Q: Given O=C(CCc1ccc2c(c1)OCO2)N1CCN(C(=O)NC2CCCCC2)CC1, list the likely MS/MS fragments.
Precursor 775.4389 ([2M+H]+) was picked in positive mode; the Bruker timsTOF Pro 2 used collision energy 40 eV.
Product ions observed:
263.1390	100	C14H19N2O3+
87.0915	6	C4H11N2+
212.1762	5	C11H22N3O+
Collision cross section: 278.5
